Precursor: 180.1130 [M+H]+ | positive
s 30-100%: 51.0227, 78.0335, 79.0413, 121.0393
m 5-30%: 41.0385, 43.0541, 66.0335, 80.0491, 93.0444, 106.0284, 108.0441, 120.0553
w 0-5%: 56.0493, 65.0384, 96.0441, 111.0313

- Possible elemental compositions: C9H13N3O (-0.8 ppm)
- Which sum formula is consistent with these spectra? C9H13N3O
- Assign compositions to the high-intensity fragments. 121.0393 C6H5N2O+; 79.0413 C5H5N+; 78.0335 C5H4N+
- Based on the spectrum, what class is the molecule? Pyridinecarboxylic acids and derivatives
- Which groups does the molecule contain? amide, pyridine
- Proposed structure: CC(C)NNC(=O)c1ccncc1
- Any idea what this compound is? iproniazid
- Instrument: Orbitrap ID-X
- Which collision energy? NCE 60%
